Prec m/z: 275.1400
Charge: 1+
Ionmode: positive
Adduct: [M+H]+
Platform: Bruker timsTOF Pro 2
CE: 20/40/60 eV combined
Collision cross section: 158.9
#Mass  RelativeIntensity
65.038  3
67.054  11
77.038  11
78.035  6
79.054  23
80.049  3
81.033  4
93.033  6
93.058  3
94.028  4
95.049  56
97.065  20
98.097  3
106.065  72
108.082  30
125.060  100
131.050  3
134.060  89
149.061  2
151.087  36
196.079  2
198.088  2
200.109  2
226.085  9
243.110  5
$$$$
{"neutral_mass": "274.1317", "precursor_ion": "C15H19N2O3+", "formula": "C15H18N2O3", "groups": "amide, methoxy, furan", "name": "1-cyclopropyl-N-[1-(furan-2-yl)-2-methoxyethyl]-1H-pyrrole-2-carboxamide", "smiles": "COCC(NC(=O)c1cccn1C1CC1)c1ccco1"}
